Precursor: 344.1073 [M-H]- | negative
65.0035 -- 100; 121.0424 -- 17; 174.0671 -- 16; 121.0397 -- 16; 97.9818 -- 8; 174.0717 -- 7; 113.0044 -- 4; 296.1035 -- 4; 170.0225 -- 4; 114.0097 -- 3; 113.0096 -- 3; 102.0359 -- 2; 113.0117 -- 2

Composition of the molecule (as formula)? C17H19N3O3S. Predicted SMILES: CSc1ccc(C(=O)NC2CCN(C(=O)c3ccncc3)CC2)o1. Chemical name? 5-(methylsulfanyl)-N-[1-(pyridine-4-carbonyl)piperidin-4-yl]furan-2-carboxamide. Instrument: Bruker timsTOF Pro 2. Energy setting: 40 eV. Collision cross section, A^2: 190.8.
